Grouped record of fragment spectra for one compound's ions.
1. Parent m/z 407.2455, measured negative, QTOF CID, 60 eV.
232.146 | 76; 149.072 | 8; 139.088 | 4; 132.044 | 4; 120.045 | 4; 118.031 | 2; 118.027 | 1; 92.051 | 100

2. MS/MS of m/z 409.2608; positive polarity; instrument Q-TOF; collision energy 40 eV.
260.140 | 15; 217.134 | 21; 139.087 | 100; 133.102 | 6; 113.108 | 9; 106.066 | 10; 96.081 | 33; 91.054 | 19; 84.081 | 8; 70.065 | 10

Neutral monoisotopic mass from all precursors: 408.2528 from 407.2455 as [M-H]-, 408.2535 from 409.2608 as [M+H]+.
FORMULA: C24H32N4O2
FRAGMENTS: from the [M+H]+ precursor, 260.140 C14H18N3O2+; 217.134 C13H17N2O+; 139.087 C7H11N2O+; 96.081 C6H10N+; 91.054 C7H7+
SMILES: CC(C)C(NC(=O)NC1CCN(CC(=O)Nc2ccccc2)CC1)c1ccccc1
